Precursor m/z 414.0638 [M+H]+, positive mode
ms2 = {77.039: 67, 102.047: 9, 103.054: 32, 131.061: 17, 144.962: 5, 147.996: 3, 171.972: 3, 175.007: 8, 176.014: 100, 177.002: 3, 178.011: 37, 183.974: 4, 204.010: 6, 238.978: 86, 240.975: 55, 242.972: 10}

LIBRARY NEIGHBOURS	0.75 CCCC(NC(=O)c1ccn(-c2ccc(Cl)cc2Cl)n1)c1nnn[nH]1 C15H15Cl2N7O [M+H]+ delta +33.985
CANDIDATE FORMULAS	C18H13Cl2N7O (+1.6 ppm), C10H14ClF2N9O3S (-7.7 ppm), C11H11F4N7O4S (+8.7 ppm); 234 CHNOPSFCl formulas within 10 ppm
FORMULA	C18H13Cl2N7O
DIAGNOSTIC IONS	77.039 = phenyl
SMILES	O=C(NC(c1ccccc1)c1nn[nH]n1)c1ccn(-c2ccc(Cl)cc2Cl)n1
INSTRUMENT	Bruker timsTOF Pro 2
COLLISION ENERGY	60 eV
CCS	198.5
